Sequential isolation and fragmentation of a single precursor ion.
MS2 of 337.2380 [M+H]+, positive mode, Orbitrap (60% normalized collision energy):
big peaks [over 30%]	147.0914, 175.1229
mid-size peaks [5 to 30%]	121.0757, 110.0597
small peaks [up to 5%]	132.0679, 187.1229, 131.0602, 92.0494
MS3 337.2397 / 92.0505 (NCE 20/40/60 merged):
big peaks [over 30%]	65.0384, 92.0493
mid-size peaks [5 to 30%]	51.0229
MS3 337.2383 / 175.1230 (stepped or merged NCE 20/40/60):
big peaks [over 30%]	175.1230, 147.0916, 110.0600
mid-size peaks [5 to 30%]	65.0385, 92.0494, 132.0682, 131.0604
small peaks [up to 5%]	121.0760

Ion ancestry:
C21H29N4+, minus C15H23N3 gives C6H6N+
C21H29N4+, minus C10H14N2 gives C11H15N2+
formula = C21H28N4
smiles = c1ccc(N2CCN(Cc3cccnc3N3CCCCC3)CC2)cc1
